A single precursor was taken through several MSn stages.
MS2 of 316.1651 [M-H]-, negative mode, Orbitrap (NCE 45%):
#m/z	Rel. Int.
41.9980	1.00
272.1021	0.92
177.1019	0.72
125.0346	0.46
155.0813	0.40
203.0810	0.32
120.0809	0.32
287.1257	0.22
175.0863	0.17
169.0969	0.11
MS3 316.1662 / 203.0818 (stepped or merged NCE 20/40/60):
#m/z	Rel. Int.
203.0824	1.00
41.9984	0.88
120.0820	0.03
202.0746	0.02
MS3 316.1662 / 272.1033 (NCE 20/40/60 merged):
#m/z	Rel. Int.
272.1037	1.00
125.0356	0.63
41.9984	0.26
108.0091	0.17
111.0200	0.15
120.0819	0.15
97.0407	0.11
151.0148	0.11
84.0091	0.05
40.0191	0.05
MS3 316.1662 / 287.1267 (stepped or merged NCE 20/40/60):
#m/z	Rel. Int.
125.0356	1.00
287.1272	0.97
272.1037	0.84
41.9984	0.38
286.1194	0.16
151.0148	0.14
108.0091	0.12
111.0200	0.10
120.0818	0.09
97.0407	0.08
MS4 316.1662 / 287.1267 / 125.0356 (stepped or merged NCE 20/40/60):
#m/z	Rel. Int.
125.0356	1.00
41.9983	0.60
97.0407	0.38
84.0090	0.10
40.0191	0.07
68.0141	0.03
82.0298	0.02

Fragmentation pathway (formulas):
C17H22N3O3-, minus C6H11NO gives C11H11N2O2-
C17H22N3O3-, minus C3H8 gives C14H14N3O3-
C17H22N3O3-, minus C2H5 gives C15H17N3O3-, minus C10H12NO gives C5H5N2O2-
{"formula": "C17H23N3O3", "smiles": "CCC1(CC)NC(=O)N(CC(=O)Nc2cc(C)cc(C)c2)C1=O"}
